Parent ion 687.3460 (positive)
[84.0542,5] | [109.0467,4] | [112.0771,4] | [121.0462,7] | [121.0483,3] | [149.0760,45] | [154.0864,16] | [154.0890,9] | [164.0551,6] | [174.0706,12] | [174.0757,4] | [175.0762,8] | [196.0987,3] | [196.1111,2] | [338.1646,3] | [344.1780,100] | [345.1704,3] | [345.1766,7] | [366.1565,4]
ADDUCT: [2M+H]+
FORMULA: C19H22FN3O2
FRAGMENTS: 149.0760 C10H10F+; 112.0771 C6H10NO+
SMILES: c1cc(C2(c3noc(C4CCCN(C(C)=O)C4)n3)CCC2)ccc1F
INSTRUMENT: Bruker timsTOF Pro 2
COLLISION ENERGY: 40 eV
